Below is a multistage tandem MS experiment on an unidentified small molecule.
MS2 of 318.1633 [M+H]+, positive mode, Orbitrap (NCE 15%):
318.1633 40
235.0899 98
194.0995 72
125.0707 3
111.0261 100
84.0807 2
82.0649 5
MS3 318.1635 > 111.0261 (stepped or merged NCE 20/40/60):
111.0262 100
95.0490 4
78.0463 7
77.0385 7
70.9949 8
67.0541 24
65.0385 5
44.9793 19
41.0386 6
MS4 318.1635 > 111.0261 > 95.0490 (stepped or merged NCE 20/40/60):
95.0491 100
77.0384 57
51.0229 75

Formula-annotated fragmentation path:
C17H24N3OS+ -(C11H17N3O)-> C6H7S+
Give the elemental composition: C17H23N3OS
Annotated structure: CCc1cnc(OC2CCN(Cc3sccc3C)CC2)nc1
